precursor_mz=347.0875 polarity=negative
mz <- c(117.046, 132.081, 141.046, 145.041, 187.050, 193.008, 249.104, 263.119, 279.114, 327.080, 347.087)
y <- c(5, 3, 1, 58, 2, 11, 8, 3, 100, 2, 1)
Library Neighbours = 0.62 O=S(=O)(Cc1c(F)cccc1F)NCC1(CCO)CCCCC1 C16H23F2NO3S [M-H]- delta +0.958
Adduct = [M-H]-
Formula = C17H17FN2O3S
Smiles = N#Cc1ccc(F)c(CS(=O)(=O)NC(CO)Cc2ccccc2)c1
Instrument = Bruker timsTOF Pro 2
Collision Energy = 20 eV
Ccs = 177.6
